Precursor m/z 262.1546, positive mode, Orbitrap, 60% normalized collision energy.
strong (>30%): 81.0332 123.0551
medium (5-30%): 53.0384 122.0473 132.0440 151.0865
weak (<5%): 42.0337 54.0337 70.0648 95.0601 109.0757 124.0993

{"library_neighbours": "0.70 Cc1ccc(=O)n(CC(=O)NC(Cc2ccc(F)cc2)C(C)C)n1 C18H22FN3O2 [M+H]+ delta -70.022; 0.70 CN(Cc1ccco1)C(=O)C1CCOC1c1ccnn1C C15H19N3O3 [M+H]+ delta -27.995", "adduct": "[M+H]+", "neutral_mass": "261.1477", "formula": "C14H19N3O2", "precursor_ion": "C14H20N3O2+", "fragments": "123.0551 C6H7N2O+; 81.0332 C5H5O+; 53.0384 C4H5+", "smiles": "CCn1nc(C)c(C(=O)N(C)Cc2ccoc2)c1C"}
